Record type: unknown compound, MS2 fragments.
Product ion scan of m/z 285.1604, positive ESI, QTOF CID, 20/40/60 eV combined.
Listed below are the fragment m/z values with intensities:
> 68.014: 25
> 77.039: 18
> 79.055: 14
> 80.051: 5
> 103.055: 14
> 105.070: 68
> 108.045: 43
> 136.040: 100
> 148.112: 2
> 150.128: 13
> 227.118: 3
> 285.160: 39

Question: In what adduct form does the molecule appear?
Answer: [M+H]+
Question: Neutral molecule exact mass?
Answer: 284.1525
Question: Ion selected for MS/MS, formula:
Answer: C17H21N2O2+
Question: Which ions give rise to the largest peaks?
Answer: 150.128 C10H16N+, 136.040 C7H6NO2+, 108.045 C6H6NO+, 105.070 C8H9+, 103.055 C8H7+, 79.055 C6H7+, 77.039 C6H5+, 68.014 C3H2NO+
Question: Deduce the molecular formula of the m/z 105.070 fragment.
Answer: C8H9+
Question: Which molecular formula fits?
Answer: C17H20N2O2
Question: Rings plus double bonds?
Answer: 9
Question: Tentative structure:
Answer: CCN(CCc1ccccc1)C(=O)c1conc1C1CC1
